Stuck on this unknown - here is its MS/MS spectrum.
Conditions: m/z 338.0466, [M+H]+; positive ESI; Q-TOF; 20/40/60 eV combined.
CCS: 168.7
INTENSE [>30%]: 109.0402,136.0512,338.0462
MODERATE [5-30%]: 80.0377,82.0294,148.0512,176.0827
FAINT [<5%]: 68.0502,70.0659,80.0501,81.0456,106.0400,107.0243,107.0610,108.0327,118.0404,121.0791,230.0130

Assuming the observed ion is [M+H]+, M is 338.0466 - 1.0073 = 337.0393 Da.
Taking C15H13Cl2N3O2 from the 105 candidates at 10 ppm (+2.5 ppm error, RDBE 10).
My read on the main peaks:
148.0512 C7H6N3O+, loss of C8H8Cl2O
136.0512 C6H6N3O+, loss of C9H8Cl2O
109.0402 C5H5N2O+, loss of C10H9Cl2NO
82.0294 C4H4NO+, loss of C11H10Cl2N2O
80.0377 C4H4N2+, loss of C11H10Cl2NO2
Putative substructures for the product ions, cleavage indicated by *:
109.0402 *C(=O)c1ccnnc1
82.0294 *OC1CCN(*)C1
80.0377 *c1ccnnc1
What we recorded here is 4-[3-(3,4-dichlorophenoxy)pyrrolidine-1-carbonyl]pyridazine, with formula C15H13Cl2N3O2 and SMILES O=C(c1ccnnc1)N1CCC(Oc2ccc(Cl)c(Cl)c2)C1.
